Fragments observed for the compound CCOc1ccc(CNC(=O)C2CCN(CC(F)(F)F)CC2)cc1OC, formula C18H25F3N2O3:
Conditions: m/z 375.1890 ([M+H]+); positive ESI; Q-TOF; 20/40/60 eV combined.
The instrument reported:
(94.0416 83) "C6H6O+", (122.0366 164) "C7H6O2+", (137.0602 999) "C8H9O2+", (165.0916 654), (194.0793 92) "C8H11F3NO+", (375.1898 125) "C18H26F3N2O3+"
CCS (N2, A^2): 190.9
